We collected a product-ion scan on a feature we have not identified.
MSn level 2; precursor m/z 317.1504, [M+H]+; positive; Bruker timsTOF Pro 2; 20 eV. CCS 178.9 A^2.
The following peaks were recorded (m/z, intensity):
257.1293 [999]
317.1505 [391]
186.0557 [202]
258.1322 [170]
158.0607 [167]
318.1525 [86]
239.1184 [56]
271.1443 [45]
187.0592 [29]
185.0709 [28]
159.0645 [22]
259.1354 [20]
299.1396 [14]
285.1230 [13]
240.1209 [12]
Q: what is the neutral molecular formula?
C17H20N2O4
Q: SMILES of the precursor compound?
COC(=O)C(NC(=O)c1ccc2cc(OC)ccc2n1)C(C)C
Can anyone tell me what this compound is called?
methyl 2-[(6-methoxyquinolin-2-yl)formamido]-3-methylbutanoate
